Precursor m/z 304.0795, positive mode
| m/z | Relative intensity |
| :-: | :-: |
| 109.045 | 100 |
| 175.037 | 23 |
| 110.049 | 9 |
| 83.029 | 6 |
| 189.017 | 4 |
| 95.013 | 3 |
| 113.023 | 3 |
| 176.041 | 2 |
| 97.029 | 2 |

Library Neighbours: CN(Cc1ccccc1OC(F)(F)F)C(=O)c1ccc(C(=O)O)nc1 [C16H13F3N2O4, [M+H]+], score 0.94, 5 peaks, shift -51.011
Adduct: [M+H]+
Neutral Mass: 303.0718
Formula: C13H12F3NO4
Smiles: OC(=O)C1(C(=O)NCc2ccccc2OC(F)(F)F)CC1
Instrument: Bruker timsTOF Pro 2
Collision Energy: 40 eV
Ccs: 158.8
